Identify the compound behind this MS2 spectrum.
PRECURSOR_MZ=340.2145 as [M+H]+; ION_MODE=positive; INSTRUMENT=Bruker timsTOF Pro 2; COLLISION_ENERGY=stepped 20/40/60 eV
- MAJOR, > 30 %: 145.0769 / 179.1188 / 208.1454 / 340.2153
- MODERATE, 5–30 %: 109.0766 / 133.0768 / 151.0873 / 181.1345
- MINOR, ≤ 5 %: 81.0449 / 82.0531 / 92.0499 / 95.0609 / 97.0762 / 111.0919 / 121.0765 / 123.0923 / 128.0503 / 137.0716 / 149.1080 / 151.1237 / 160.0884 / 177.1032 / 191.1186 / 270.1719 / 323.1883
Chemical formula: C19H25N5O. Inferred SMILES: CCn1ccnc1C1OCCCC1NCc1nc2ccccc2n1C.
